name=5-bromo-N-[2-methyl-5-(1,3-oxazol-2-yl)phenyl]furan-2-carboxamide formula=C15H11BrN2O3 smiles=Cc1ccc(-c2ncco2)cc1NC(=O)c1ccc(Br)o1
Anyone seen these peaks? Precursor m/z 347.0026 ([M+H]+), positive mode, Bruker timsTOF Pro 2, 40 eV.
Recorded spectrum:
95.0133 2 C5H3O2+
103.0546 3
116.9337 5 C3H2Br+
130.0656 8 C9H8N+
158.0603 22 C10H8NO+
172.9236 100 C5H2BrO2+
173.0711 19 C10H9N2O+
176.0711 3
201.0667 13 C11H9N2O2+
211.0869 7 C13H11N2O+
221.0713 5 C14H9N2O+
239.0818 28 C14H11N2O2+
347.0038 10 C15H12BrN2O3+
